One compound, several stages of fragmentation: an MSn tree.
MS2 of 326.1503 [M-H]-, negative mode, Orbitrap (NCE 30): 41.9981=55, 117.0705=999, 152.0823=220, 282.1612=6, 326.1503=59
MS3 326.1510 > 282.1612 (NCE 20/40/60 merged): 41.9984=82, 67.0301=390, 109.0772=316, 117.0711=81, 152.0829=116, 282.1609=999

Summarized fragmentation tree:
C18H20N3O3- -(CO2)-> C17H20N3O-
{"formula": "C18H21N3O3", "smiles": "CC(C)n1ccc(C(=O)N2CC(C(=O)O)C(c3ccccc3)C2)n1"}
